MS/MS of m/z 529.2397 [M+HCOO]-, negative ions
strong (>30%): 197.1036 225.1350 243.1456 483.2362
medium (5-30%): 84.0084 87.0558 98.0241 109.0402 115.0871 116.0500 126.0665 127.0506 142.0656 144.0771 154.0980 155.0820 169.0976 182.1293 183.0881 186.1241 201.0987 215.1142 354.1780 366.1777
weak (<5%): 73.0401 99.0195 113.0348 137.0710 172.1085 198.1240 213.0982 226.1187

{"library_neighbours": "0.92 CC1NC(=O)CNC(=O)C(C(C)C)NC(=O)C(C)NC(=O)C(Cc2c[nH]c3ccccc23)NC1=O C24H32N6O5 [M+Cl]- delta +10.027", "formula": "C24H32N6O5", "class": "Organic acids and derivatives > Carboxylic acids and derivatives", "name": "Segetalin b", "smiles": "CC1NC(=O)C(Cc2c[nH]c3ccccc23)NC(=O)C(C)NC(=O)C(C(C)C)NC(=O)CNC1=O", "main_family": "Caryophyllaceae", "instrument": "Orbitrap ID-X, MSn scans merged into one pseudo-MS2", "collision_energy": "NCE 15/20/40/60 merged"}
